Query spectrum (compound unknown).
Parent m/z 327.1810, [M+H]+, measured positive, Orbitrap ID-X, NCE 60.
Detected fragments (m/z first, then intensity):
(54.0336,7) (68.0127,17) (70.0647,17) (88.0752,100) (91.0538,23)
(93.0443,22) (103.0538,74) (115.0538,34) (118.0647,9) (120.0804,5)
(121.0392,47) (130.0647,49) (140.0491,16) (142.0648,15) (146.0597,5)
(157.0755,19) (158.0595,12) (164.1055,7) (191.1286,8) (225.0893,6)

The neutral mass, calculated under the [M+H]+ assumption, is 327.1810 - 1.0073 = 326.1737 Da.
With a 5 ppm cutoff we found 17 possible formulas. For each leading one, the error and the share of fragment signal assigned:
C13H23ClN8 +0.9 ppm, 53%
C18H22N4O2 -1.7 ppm, 98%
C11H19FN10O +3.0 ppm, 94%
C11H22N10S -3.8 ppm, 57%
Record: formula C18H22N4O2; mass accuracy -1.7 ppm; RDBE 10; chosen by fragment support.
Given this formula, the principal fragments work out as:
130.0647 C9H8N+, loss of C9H15N3O2
121.0392 C6H5N2O+, loss of C12H18N2O
115.0538 C9H7+, loss of C9H16N4O2
103.0538 C8H7+, loss of C10H16N4O2
93.0443 C5H5N2+, loss of C13H18N2O2
91.0538 C7H7+, loss of C11H16N4O2; benzyl/tropylium
88.0752 C4H10NO+, loss of C14H13N3O
Putative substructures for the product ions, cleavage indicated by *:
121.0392 *c1oc(CC)nc1C#N
103.0538 *CC(*)c1ccccc1
91.0538 *C(*)c1ccccc1
88.0752 *N1CCOCC1
Result: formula C18H22N4O2, SMILES CCc1nc(C#N)c(NCC(c2ccccc2)N2CCOCC2)o1
